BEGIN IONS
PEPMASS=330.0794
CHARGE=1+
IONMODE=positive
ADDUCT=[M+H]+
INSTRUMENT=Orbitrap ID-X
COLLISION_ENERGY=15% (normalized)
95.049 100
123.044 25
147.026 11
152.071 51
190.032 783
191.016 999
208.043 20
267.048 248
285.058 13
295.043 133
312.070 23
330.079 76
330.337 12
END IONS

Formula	C17H15NO4S
Groups	carboxylic acid; amide; benzene ring; furan; thiophene
Smiles	O=C(O)c1sc2ccccc2c1CNC(=O)Cc1ccc(C)o1
